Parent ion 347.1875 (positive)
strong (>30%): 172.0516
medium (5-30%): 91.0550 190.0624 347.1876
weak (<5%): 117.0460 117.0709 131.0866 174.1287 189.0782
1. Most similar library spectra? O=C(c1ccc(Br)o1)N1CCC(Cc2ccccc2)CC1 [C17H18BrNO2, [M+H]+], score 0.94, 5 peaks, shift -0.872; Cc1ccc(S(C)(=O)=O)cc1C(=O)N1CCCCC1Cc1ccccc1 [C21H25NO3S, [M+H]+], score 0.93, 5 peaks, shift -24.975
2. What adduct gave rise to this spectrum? [M+H]+
3. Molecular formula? C21H22N4O
4. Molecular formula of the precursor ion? C21H23N4O+
5. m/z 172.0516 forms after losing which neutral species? C12H17N
6. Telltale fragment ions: 91.0550 = benzyl/tropylium
7. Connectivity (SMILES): O=C(c1ncn(-c2ccccc2)n1)N1CCC(Cc2ccccc2)CC1
8. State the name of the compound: 4-benzyl-1-(1-phenyl-1H-1,2,4-triazole-3-carbonyl)piperidine
9. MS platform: Bruker timsTOF Pro 2
10. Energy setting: 40 eV
11. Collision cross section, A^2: 190.0
